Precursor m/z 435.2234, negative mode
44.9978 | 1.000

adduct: [M+HCOO]-
formula: C19H34O8
fragments: 44.9978 CHO2-
class: Fatty acyl glycosides
np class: Terpenoids > Apocarotenoids
smiles: CC(C=CC1(O)C(C)CC(O)CC1(C)C)OC1OC(CO)C(O)C(O)C1O
name: (3S,5R,6S,7E,9x)-7-Megastigmene-3,6,9-triol 9-glucoside
instrument: Orbitrap ID-X
collision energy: NCE 60%
